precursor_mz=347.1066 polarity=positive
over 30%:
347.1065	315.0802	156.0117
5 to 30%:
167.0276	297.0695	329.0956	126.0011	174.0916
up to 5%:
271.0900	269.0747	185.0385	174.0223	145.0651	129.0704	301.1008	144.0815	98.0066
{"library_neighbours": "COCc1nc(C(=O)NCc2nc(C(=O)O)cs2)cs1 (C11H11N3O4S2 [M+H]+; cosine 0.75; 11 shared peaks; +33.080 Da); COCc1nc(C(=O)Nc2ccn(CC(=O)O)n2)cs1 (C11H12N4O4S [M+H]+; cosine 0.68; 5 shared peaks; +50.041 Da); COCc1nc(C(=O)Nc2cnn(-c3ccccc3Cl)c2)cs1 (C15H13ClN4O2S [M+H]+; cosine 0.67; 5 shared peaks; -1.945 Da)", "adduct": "[M+H]+", "neutral_mass": "346.0987", "formula": "C17H18N2O4S", "smiles": "COCc1nc(C(=O)N2CC(C(=O)O)C(c3ccccc3)C2)cs1", "instrument": "Bruker timsTOF Pro 2", "collision_energy": "20 eV", "ccs": "182.4"}
